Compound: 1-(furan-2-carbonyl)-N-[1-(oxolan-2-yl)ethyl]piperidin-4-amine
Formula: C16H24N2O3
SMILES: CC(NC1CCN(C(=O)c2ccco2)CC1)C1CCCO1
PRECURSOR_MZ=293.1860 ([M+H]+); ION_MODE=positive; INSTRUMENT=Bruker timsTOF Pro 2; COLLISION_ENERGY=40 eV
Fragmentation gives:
m/e	I(rel)	Annotation
95.0133	100	C5H3O2+
99.0811	2	C6H11O+
124.0399	9	C6H6NO2+
178.0867	10	C10H12NO2+
Collision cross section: 166.9
